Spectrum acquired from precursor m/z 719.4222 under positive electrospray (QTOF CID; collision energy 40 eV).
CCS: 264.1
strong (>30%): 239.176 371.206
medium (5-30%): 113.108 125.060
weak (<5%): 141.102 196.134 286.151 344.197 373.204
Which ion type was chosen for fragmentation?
[2M+Na]+
What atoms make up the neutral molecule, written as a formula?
C18H28N4O3
Molecular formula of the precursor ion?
C36H56N8NaO6+
Annotate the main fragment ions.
371.206 C18H28N4NaO3+; 239.176 C13H23N2O2+; 113.108 C6H13N2+
What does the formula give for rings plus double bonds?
7
Structure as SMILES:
CC1OCCCC1C(=O)N1CCCN(Cc2noc(C3CC3)n2)CC1
